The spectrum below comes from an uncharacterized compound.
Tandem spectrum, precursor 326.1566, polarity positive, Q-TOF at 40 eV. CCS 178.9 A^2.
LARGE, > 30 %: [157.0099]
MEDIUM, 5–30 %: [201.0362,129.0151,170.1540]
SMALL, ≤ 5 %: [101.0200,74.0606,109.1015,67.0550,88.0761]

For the [M+H]+ case the neutral comes to 326.1566 - 1.0073 = 325.1493 Da.
The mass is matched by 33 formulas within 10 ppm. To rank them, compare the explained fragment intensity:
C17H21F2NO3 +1.1 ppm, 100%
C12H19N7O4 -1.6 ppm, 100%
C11H23N3O8 +2.5 ppm, 97%
Both C17H21F2NO3 and C12H19N7O4 annotate the same product ions, yet the formula is C17H21F2NO3 (+1.1 ppm, RDBE 7).
Given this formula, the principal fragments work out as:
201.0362 C9H7F2O3+, loss of C8H15N
170.1540 C10H20NO+, loss of C7H2F2O2
157.0099 C7H3F2O2+, loss of C10H19NO
129.0151 C6H3F2O+, loss of C11H19NO2
101.0200 C5H3F2+, loss of C12H19NO3
74.0606 C3H8NO+, loss of C14H14F2O2
These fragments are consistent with 4-(2-cyclohexylmorpholine-4-carbonyl)-2,6-difluorophenol, C17H21F2NO3 (O=C(c1cc(F)c(O)c(F)c1)N1CCOC(C2CCCCC2)C1).
